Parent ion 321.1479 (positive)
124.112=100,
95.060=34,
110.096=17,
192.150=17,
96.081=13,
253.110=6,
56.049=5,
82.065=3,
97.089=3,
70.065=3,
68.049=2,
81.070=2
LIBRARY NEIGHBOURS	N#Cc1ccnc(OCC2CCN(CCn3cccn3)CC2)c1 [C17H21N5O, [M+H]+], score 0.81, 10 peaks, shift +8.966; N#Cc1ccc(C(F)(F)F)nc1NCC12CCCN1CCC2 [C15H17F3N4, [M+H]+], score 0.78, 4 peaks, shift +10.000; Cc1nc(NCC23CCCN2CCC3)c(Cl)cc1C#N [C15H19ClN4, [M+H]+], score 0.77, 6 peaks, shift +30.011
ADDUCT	[M+H]+
FORMULA	C16H21ClN4O
PRECURSOR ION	C16H22ClN4O+
RDBE	8
GROUPS	tertiary amine, pyridine, piperidine, pyrazole, aryl chloride
NAME	3-chloro-4-({1-[2-(1H-pyrazol-1-yl)ethyl]piperidin-4-yl}methoxy)pyridine
SMILES	Clc1cnccc1OCC1CCN(CCn2cccn2)CC1
INSTRUMENT	Orbitrap ID-X
COLLISION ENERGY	60% (normalized)
